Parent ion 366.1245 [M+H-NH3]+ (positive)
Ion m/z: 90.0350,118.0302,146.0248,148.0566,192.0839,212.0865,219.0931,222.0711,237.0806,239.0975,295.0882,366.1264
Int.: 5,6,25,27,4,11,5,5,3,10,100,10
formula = C20H19FN4O3
fragments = 295.0882 C17H12FN2O2+, 239.0975 C15H12FN2+, 148.0566 C9H7FN+
smiles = NC(=O)CCNC(=O)c1cccc(NC(=O)Cc2c[nH]c3ccc(F)cc23)c1
name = 3-({3-[2-(5-fluoro-1H-indol-3-yl)acetamido]phenyl}formamido)propanamide
instrument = Bruker timsTOF Pro 2
collision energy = stepped 20/40/60 eV
ccs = 193.9
